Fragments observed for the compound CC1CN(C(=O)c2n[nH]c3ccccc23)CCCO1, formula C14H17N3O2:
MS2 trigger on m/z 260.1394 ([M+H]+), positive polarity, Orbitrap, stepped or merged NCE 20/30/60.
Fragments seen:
| Ion m/z | Abund (%) |
| --- | --- |
| 90.0336 | 26 |
| 98.0964 | 27 |
| 116.1069 | 36 |
| 117.0445 | 22 |
| 145.0396 | 100 |
| 163.0502 | 61 |
| 202.0975 | 44 |
| 260.1395 | 91 |
